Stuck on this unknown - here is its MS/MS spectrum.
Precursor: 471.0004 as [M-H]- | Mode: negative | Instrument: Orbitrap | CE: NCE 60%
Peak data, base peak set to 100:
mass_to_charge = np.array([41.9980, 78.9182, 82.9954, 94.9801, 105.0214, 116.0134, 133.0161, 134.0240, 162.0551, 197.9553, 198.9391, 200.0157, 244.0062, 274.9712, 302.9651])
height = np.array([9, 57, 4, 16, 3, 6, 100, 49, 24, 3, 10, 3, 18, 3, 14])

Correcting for [M-H]-, the parent compound comes out at 471.0004 + 1.0073 = 472.0077 Da.
Elemental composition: C21H17BrN2O4S, -3.3 ppm, RDBE 14.
Explained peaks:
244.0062 C12H6NO3S-, loss of C9H10BrNO
197.9553 C7H5BrNO-, loss of C14H11NO3S
162.0551 C9H8NO2-, loss of C12H8BrNO2S
116.0134 C7H2NO-, loss of C14H14BrNO3S
82.9954 C4H3S-, loss of C17H13BrN2O4
78.9182 Br-, loss of C21H16N2O4S; bromide
41.9980 CNO-, loss of C20H16BrNO3S; cyanate
Structural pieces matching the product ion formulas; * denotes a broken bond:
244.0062 *N=Cc1ccc(OC(=O)c2cccs2)c(O*)c1
197.9553 *NC(=O)c1ccc(Br)cc1
162.0551 *N=Cc1ccc(O*)c(OCC)c1
116.0134 *NC(=O)c1ccc(*)cc1
Correct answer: CCOc1cc(C=NNC(=O)c2ccc(Br)cc2)ccc1OC(=O)c1cccs1 with formula C21H17BrN2O4S
No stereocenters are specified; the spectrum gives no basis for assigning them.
